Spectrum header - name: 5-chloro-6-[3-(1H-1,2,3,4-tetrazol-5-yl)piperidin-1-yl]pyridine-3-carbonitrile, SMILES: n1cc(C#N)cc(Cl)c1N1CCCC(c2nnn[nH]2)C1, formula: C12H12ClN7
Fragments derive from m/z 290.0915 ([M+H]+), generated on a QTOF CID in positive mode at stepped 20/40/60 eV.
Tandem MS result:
ABUNDANT (>30%)	136.9908 [C6H2ClN2+],166.0173 [C7H5ClN3+],180.0329 [C8H7ClN3+],192.0326 [C9H7ClN3+],217.0283,245.0594,290.0918 [C12H13ClN7+]
LESS ABUNDANT (5-30%)	103.0300 [C6H3N2+],190.0176 [C9H5ClN3+],198.1031,220.0637 [C11H11ClN3+],262.0852
CCS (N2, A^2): 163.2
